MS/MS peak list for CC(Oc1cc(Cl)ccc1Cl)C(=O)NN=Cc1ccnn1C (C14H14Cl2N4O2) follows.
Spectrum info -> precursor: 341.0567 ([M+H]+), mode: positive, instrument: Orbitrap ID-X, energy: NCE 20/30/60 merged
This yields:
BIG PEAKS [above 30% of base peak]: 108.0554 [C5H6N3+], 180.1006 [C8H12N4O+], 341.0566 [C14H15Cl2N4O2+]. MID-SIZE PEAKS [5-30%]: 81.0444 [C4H5N2+], 82.0523 [C4H6N2+], 83.0602 [C4H7N2+], 95.0601, 109.0758, 122.0711, 123.0915, 137.0947, 151.0978 [C7H11N4+], 179.0928 [C8H11N4O+]. SMALL PEAKS [below 5%]: 95.0475 [C4H5N3+], 125.0822 [C5H9N4+], 188.9869 [C8H7Cl2O+].
